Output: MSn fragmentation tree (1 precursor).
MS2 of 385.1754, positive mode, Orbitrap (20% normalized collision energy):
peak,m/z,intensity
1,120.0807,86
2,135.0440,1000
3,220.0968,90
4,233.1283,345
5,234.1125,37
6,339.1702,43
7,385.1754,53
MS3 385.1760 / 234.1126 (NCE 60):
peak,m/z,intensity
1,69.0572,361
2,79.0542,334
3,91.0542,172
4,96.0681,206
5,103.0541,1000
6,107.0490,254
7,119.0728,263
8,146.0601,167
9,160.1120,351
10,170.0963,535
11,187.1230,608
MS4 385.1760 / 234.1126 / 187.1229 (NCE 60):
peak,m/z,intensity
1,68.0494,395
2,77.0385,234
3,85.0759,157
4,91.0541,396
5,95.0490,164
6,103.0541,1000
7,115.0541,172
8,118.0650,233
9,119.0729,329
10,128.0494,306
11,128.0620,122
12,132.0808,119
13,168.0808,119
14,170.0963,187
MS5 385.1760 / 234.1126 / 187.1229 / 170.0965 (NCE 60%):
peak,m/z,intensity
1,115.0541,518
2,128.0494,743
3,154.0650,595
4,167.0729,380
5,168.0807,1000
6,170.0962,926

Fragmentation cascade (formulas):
C21H25N2O5+, minus C8H9NO2 gives C13H16NO3+
Adduct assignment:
[M+H]+
Write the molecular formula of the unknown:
C21H24N2O5
Translate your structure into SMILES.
COc1ccc(C(=O)NCCCC(=O)NC(Cc2ccccc2)C(=O)O)cc1
